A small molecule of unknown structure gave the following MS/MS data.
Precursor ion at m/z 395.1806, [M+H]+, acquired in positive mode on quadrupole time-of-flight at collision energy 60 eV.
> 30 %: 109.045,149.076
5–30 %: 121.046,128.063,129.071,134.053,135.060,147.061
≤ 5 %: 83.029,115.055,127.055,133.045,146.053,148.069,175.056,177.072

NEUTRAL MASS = 394.1726
PRECURSOR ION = C20H28FN2O3S+
FRAGMENTS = 149.076 C10H10F+; 147.061 C10H8F+; 135.060 C9H8F+; 134.053 C9H7F+; 133.045 C9H6F+; 121.046 C8H6F+; 109.045 C7H6F+
DIAGNOSTIC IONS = 109.045 = fluorobenzyl
FORMULA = C20H27FN2O3S
RDBE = 8
GROUPS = amide; benzene ring; morpholine; aryl fluoride
SMILES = CN=S1(=O)CCC2(CC1)CN(C(=O)C1(Cc3ccccc3F)CC1)CCO2
